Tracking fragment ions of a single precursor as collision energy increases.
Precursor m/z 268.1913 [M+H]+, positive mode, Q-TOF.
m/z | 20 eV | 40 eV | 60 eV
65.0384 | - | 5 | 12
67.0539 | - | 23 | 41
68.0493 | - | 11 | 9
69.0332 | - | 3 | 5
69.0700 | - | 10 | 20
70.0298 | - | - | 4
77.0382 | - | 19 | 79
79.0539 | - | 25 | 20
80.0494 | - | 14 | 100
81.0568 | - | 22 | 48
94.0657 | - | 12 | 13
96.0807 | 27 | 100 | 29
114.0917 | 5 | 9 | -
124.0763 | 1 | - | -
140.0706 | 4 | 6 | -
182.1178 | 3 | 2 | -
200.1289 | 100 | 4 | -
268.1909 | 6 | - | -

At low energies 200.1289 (C10H18NO3+) dominates the spectrum; 80.0494 (C5H6N+) does so at high energies.
FRAGMENTS: 200.1289 C10H18NO3+, 96.0807 C6H10N+, 94.0657 C6H8N+, 81.0568 C5H7N+, 80.0494 C5H6N+, 79.0539 C6H7+, 77.0382 C6H5+, 69.0700 C5H9+
FORMULA: C15H25NO3
SMILES: CCC(OC1CCCC1)C(=O)N1CC(O)(C2CC2)C1
